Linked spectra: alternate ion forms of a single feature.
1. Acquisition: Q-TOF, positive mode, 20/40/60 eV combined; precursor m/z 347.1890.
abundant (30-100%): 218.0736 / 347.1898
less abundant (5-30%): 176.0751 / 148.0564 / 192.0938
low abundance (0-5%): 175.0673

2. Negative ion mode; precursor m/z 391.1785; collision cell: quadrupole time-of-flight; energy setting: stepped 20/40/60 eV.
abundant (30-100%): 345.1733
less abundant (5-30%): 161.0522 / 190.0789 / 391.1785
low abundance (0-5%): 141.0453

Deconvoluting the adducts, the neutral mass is 346.1817 from 347.1890 as [M+H]+; 346.1803 from 391.1785 as [M+HCOO]-.
Which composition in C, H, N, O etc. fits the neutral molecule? C18H23FN4O2. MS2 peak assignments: from the [M+HCOO]- precursor, 345.1733 C18H22FN4O2-; 190.0789 C10H9FN3-; 161.0522 C9H6FN2-; 141.0453 C9H5N2-. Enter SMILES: O=C(NCc1ccc(-n2ccnc2)c(F)c1)NC1CCC(CO)CC1. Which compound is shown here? 1-{[3-fluoro-4-(1H-imidazol-1-yl)phenyl]methyl}-3-[(1r,4r)-4-(hydroxymethyl)cyclohexyl]urea.
